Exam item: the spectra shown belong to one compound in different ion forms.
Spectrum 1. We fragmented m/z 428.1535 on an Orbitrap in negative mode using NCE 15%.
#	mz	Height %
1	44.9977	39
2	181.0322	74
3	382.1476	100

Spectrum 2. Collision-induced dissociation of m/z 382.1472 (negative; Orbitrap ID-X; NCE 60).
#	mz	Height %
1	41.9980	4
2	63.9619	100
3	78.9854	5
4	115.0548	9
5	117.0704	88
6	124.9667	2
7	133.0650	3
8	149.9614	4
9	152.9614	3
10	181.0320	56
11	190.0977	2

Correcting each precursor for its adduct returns 383.1553 from 428.1535 as [M+HCOO]-; 383.1545 from 382.1472 as [M-H]-.
1. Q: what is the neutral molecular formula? C22H25NO3S
2. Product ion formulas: from the [M+HCOO]- precursor, 382.1476 C22H24NO3S-, 181.0322 C9H9O2S-
3. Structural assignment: Cc1cccc(C2(NC(=O)C3CCS(=O)(=O)c4ccccc43)CCCC2)c1
